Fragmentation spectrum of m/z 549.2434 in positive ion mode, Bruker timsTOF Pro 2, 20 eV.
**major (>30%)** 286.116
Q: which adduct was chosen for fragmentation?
[2M+Na]+
Deduce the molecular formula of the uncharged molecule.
C13H17N3O3
Count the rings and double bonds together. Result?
7
